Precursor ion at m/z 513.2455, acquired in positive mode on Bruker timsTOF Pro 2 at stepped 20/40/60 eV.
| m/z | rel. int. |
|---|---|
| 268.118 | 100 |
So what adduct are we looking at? [2M+Na]+
Proposed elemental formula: C12H15N5O
Which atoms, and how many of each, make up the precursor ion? C24H30N10NaO2+
Sum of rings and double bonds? 8
